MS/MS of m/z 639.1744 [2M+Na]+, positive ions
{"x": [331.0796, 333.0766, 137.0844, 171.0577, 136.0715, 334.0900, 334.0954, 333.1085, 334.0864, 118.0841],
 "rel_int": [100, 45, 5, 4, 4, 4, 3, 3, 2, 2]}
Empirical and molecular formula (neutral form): C15H17ClN2O3. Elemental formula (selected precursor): C30H34Cl2N4NaO6+. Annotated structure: COCC1(O)CN(C(=O)Cc2c[nH]c3cccc(Cl)c23)C1. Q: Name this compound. 2-(4-chloro-1H-indol-3-yl)-1-[3-hydroxy-3-(methoxymethyl)azetidin-1-yl]ethan-1-one. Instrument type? Bruker timsTOF Pro 2. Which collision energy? 60 eV. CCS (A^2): 242.9.
